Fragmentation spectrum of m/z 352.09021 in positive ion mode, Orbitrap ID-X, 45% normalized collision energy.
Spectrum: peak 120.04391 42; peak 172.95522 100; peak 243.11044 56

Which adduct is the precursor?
[M+Na]+
Suggest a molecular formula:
C16H15N3O5
Q: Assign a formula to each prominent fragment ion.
120.04391 C7H6NO+
SMILES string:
CC(=NNC(=O)CNC(=O)c1ccc2c(c1)OCO2)c1ccco1
